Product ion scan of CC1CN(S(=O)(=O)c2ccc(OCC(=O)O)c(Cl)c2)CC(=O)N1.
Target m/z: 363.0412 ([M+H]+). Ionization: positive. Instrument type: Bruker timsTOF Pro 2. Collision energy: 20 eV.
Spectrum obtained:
335.047; 100 [C12H16ClN2O5S+]
363.042; 43 [C13H16ClN2O6S+]
248.962; 36 [C8H6ClO5S+]
113.071; 7 [C5H9N2O+]
306.020; 6 [C11H13ClNO5S+]
97.076; 4 [C5H9N2+]
142.990; 2
CCS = 170.0
